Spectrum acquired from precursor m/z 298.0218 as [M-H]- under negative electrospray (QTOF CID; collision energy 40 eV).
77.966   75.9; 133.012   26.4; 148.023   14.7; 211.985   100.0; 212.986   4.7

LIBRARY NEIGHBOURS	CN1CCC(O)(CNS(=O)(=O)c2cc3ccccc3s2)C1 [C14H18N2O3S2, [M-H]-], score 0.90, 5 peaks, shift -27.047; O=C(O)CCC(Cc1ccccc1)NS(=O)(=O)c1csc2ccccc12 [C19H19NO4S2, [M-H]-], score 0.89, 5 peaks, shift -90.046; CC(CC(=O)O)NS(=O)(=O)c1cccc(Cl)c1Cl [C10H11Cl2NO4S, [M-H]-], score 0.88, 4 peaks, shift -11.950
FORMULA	C12H13NO4S2
PRECURSOR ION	C12H12NO4S2-
SMILES	s1c(S(=O)(=O)NC(C)CC(=O)O)cc2ccccc12
NAME	(3R)-3-(1-benzothiophene-2-sulfonamido)butanoic acid
